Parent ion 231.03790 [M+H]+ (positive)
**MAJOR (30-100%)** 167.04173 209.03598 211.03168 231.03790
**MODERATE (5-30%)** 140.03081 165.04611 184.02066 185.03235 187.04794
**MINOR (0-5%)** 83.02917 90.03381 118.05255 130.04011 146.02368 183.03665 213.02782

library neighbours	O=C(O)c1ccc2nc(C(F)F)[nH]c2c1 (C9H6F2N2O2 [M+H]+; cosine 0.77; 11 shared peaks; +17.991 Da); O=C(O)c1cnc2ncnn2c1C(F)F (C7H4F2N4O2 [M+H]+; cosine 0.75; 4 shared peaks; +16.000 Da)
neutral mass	230.0303
formula	C9H5F3N2O2
smiles	O=C(O)c1ccc2nc(C(F)(F)F)[nH]c2c1
instrument	Orbitrap ID-X
collision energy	NCE 45%
